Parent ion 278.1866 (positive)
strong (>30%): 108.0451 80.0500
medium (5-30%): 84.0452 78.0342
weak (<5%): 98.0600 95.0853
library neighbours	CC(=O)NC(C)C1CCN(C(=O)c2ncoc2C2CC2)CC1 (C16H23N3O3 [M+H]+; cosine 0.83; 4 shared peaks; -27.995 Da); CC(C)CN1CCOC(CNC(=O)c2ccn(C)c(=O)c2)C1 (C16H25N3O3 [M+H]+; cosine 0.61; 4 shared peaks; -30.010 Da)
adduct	[M+H]+
formula	C15H23N3O2
smiles	Cc1cc[nH]c1C(=O)NC1CCC(=O)NC1C(C)(C)C
name	N-[(2S,3R)-2-tert-butyl-6-oxopiperidin-3-yl]-3-methyl-1H-pyrrole-2-carboxamide
instrument	Bruker timsTOF Pro 2
collision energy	60 eV
ccs	169.6
